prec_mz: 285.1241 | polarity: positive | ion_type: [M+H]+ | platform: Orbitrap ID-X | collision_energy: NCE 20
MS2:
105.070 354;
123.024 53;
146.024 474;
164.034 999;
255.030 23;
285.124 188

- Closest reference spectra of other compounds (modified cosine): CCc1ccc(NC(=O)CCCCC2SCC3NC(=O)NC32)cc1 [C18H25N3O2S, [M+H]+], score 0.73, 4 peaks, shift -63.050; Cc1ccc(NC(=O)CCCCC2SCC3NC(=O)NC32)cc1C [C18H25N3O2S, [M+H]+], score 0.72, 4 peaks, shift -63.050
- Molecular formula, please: C16H16N2O3
- What's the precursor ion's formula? C16H17N2O3+
- Peak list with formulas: 164.034 C8H6NO3+; 146.024 C8H4NO2+; 105.070 C8H9+
- Product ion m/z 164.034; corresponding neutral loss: C8H11N
- Compound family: Benzenoids > Benzene and substituted derivatives > Benzoic acids and derivatives
- Write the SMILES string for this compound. O=C(NO)c1cccc(C(=O)NCCc2ccccc2)c1
